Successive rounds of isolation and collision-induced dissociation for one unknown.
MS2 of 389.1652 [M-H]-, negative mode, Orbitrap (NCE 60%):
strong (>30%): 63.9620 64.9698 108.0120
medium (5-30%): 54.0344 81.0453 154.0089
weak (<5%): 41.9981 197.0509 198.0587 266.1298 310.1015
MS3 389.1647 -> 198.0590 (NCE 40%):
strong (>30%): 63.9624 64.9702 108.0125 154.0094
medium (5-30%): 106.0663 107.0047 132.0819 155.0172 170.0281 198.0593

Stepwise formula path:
C19H25N4O3S- -(C10H13N3O)-> C9H12NO2S-
What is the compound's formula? C19H26N4O3S. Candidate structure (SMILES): CCNS(=O)(=O)c1ccc(C)c(C(=O)N2CCCCC2c2ccnn2C)c1.
